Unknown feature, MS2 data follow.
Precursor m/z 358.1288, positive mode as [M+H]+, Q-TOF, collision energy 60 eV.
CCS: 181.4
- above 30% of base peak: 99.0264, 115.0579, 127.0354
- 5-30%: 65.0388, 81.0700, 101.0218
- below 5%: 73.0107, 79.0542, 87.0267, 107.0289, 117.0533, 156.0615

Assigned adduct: [M+H]+. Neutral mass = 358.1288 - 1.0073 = 357.1215 Da.
Elemental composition C17H21F2NO3S (+1.4 ppm, RDBE 7), picked from 75 formulas within 10 ppm.
With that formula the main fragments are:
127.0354 C7H5F2+, loss of C10H17NO3S
115.0579 C6H11S+, loss of C11H11F2NO3
99.0264 C5H7S+, loss of C12H15F2NO3
81.0700 C6H9+, loss of C11H13F2NO3S
65.0388 C5H5+, loss of C12H17F2NO3S
Portions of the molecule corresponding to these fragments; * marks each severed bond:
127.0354 *Cc1cccc(F)c1F
115.0579 *CC1CCSCC1
99.0264 *C1CCSCC1
Conclusion: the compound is O=C(O)CCN(Cc1cccc(F)c1F)C(=O)CC1CCSCC1, formula C17H21F2NO3S.
